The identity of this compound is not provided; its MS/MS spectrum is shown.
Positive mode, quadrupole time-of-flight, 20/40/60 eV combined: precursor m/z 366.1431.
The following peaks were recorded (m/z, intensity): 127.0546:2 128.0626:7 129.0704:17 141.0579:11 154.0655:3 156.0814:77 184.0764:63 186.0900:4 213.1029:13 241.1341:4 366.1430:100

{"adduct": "[M+H]+", "formula": "C18H18F3N3O2", "smiles": "Cc1ccc2cc(C(=O)N3CC(CNC(=O)C(F)(F)F)C3)c(C)nc2c1"}
